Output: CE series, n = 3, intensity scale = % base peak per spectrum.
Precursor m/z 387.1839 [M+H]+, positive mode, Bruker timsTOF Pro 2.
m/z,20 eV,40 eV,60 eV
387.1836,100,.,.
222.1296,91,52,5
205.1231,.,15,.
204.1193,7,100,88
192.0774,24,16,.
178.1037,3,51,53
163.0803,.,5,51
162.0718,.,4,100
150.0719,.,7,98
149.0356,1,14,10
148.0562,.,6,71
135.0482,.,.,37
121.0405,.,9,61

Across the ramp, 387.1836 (C20H24FN4O3+) is the base peak at the low end and 162.0718 (C10H9FN+) at the high end.
1. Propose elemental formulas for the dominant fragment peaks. 222.1296 C13H17FNO+, 204.1193 C13H15FN+, 178.1037 C11H13FN+, 162.0718 C10H9FN+, 150.0719 C9H9FN+, 148.0562 C9H7FN+, 135.0482 C8H6FN+
2. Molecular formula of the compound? C20H23FN4O3
3. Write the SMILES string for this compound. CC(NC(=O)c1ccc(C(N)=O)cn1)c1cc(F)ccc1N1CCC(O)CC1
